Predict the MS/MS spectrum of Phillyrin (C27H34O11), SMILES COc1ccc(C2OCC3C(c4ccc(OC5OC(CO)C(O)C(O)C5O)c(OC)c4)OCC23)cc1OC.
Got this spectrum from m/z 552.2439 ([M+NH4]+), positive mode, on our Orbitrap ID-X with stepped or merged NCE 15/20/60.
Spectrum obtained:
189.0908:100 249.1120:89 137.0593:88 175.0752:79 235.0965:69 355.1545:64 151.0750:58 174.0674:39
